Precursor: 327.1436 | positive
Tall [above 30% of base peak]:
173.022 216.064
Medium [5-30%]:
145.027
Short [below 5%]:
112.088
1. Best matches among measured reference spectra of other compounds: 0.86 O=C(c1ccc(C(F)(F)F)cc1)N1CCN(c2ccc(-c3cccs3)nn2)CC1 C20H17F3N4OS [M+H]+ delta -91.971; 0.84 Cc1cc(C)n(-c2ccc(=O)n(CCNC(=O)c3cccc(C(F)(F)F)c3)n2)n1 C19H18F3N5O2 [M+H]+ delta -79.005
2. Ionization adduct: [M+H]+
3. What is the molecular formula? C15H17F3N4O
4. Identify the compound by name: N-{2-[3-(propan-2-yl)-4H-1,2,4-triazol-4-yl]ethyl}-4-(trifluoromethyl)benzamide
5. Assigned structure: C(Cn1cnnc1C(C)C)NC(=O)c1ccc(C(F)(F)F)cc1
6. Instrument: Bruker timsTOF Pro 2
7. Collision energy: 40 eV
8. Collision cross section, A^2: 175.8
